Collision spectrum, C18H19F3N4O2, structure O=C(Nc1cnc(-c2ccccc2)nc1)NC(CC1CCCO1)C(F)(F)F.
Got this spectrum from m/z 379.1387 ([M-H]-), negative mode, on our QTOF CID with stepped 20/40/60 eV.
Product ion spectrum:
ProductMz	143.0615	170.0725	319.1206	339.1272	359.1336	379.1395
INTENSITY	11	100	2	8	11	6
ann	-	C10H8N3-	C18H15N4O2-	C18H16FN4O2-	C18H17F2N4O2-	C18H18F3N4O2-
